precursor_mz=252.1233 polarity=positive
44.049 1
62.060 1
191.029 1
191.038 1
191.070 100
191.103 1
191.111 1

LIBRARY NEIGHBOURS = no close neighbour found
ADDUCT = [M+H]+
NEUTRAL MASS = 251.1158
FORMULA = C13H17NO4
FRAGMENTS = 191.070 C11H11O3+
CLASS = Benzene and substituted derivatives / Benzoic acids and derivatives
SMILES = C=CCc1cc(OC)c(O)c(C(=O)NCCO)c1
NAME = Alibendol
INSTRUMENT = Orbitrap ID-X
COLLISION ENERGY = NCE 30%
